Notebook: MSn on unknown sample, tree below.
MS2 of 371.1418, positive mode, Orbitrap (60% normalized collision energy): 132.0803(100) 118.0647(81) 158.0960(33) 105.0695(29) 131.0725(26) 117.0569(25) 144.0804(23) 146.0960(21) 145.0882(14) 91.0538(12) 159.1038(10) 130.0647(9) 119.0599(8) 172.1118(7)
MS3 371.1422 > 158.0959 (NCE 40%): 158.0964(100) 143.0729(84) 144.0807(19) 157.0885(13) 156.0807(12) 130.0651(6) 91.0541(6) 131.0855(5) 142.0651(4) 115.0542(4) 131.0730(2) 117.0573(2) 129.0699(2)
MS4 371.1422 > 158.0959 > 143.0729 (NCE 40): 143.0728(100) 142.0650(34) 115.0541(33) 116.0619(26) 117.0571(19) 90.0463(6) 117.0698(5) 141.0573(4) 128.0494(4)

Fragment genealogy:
C20H23N2O3S+ -(C9H11NO3S)-> C11H12N+ -(CH3)-> C10H9N+
Ion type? [M+H]+. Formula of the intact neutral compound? C20H22N2O3S. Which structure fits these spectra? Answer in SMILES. Cc1c(C)cccc1N1C(=O)N(c2ccc(C)cc2)C2CS(=O)(=O)CC21.
